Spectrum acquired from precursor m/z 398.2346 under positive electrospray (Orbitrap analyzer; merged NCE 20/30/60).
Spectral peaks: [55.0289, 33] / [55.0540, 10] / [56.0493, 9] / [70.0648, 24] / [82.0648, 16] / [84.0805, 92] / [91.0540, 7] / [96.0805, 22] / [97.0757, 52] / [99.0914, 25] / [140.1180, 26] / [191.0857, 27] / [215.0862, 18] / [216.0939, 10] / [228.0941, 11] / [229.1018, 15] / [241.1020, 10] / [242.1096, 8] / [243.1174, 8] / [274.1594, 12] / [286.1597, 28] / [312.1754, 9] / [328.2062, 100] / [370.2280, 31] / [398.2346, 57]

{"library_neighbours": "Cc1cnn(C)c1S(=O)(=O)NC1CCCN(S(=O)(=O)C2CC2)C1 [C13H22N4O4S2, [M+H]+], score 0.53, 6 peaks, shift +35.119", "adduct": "[M+H]+", "neutral_mass": "397.2266", "formula": "C25H27N5", "fragments": "328.2062 C24H26N+, 286.1597 C21H20N+, 84.0805 C5H10N+", "name": "AT-56", "smiles": "C1=Cc2ccccc2C(=C2CCN(CCCCc3nn[nH]n3)CC2)c2ccccc21"}
